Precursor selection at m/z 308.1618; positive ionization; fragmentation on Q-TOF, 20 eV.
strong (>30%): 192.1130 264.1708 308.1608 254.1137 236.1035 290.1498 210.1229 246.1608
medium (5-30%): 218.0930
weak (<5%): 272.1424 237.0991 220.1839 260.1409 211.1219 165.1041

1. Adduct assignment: [M+H]+
2. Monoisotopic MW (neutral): 307.1532
3. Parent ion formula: C15H22N3O4+
4. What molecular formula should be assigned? C15H21N3O4
5. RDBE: 7
6. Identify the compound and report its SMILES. Cc1nc(C2CCCN(C(=O)OCC3CC3)C2)[nH]c1C(=O)O
